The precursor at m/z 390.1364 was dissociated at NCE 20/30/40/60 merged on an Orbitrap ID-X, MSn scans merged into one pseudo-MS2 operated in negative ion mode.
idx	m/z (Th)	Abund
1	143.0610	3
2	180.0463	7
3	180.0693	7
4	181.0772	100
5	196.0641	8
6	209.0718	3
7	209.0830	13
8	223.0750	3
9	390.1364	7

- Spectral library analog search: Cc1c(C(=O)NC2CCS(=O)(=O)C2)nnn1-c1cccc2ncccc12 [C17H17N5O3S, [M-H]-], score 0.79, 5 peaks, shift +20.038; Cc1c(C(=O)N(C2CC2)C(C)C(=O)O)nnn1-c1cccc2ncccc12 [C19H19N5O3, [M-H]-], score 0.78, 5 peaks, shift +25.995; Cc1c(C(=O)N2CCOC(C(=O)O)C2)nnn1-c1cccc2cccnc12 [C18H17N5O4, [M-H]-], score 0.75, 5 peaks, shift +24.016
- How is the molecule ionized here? [M-H]-
- Give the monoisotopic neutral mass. 391.1445
- Write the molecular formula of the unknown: C21H18FN5O2
- Deduced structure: Cc1c(C(=O)NC(CO)c2ccc(F)cc2)nnn1-c1cccc2cnccc12
